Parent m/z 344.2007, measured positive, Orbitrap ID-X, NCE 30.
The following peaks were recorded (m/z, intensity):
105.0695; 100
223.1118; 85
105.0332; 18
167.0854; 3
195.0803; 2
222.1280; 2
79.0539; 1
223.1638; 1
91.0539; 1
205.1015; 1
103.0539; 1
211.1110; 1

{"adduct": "[M+H]+", "neutral_mass": "343.1936", "candidate_formulas": "C24H25NO (-0.6 ppm), C9H29N9OS2 (-0.7 ppm), C14H31F2N3S2 (+2.0 ppm), C21H26FNO2 (-3.9 ppm), C17H22FN7 (+3.9 ppm); 19 CHNOPSFCl formulas within 5 ppm", "formula": "C24H25NO", "fragments": "223.1118 C16H15O+; 105.0695 C8H9+; 105.0332 C7H5O+", "rdbe": "13", "smiles": "C(O)(c1ccccc1)(c1ccccc1)C1CCN1C(C)c1ccccc1"}
